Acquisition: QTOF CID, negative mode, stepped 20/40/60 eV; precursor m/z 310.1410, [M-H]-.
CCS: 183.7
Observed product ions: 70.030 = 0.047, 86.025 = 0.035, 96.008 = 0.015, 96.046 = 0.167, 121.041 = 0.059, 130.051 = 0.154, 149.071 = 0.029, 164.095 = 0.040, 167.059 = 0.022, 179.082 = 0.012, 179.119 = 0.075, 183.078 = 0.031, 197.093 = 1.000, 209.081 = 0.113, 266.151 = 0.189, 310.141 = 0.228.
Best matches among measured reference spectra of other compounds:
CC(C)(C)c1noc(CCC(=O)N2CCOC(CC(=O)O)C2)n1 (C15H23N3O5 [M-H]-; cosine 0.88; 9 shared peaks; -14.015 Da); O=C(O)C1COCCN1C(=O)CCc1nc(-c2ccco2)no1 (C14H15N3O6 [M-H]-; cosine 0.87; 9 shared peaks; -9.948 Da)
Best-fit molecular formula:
C14H21N3O5
Does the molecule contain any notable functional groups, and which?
carboxylic acid; amide; morpholine
Any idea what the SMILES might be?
CC(C)(C)c1noc(CCC(=O)N2CCOCC2C(=O)O)n1
What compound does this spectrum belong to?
4-[3-(3-tert-butyl-1,2,4-oxadiazol-5-yl)propanoyl]morpholine-3-carboxylic acid
